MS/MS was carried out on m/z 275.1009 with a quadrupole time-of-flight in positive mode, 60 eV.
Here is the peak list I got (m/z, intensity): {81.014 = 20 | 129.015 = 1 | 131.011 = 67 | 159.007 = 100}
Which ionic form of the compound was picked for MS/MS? [M+H]+
Write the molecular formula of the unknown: C12H13F3N2O2
Enter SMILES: NCC1CN(C(=O)c2c(F)cc(F)cc2F)CCO1
